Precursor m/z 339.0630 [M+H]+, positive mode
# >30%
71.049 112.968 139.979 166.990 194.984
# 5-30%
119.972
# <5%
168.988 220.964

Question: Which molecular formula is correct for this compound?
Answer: C12H13F3N2O4S
Question: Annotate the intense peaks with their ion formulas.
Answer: 194.984 C5H2F3N2OS+, 71.049 C4H7O+
Question: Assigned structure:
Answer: CCOC(=O)c1nc(NC(=O)C2CCCO2)sc1C(F)(F)F
Question: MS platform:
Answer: Bruker timsTOF Pro 2
Question: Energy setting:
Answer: 60 eV
Question: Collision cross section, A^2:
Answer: 169.0
